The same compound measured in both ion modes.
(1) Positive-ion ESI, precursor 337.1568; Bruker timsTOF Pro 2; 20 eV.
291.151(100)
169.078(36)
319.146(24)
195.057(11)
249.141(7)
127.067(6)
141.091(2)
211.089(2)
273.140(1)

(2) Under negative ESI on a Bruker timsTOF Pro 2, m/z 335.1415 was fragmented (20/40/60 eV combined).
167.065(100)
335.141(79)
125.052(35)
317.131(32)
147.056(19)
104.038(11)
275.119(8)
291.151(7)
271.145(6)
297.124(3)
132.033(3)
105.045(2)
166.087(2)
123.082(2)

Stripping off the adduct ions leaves 336.1495 from 337.1568 as [M+H]+, 336.1488 from 335.1415 as [M-H]-.
- What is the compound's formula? C17H21FN2O4
- What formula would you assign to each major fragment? from the [M+H]+ precursor, 319.146 C17H20FN2O3+, 291.151 C16H20FN2O2+, 249.141 C14H18FN2O+, 195.057 C9H8FN2O2+, 169.078 C8H10FN2O+
- Tentative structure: CC(=O)Nc1cc(NC(=O)CC2(C(=O)O)CCCCC2)ccc1F
